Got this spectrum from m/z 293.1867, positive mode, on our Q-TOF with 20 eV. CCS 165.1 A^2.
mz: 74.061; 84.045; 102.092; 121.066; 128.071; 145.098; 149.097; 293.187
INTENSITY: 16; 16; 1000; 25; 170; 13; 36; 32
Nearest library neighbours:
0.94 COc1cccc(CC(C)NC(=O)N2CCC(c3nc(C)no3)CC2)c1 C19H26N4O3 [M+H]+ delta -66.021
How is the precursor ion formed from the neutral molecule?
[M+H]+
What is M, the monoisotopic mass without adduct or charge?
292.1787
Empirical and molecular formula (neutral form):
C16H24N2O3
Q: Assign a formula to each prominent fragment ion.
149.097 C10H13O+, 128.071 C6H10NO2+, 102.092 C5H12NO+
Output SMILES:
COc1cccc(CC(C)NC(=O)N2CCCOCC2)c1
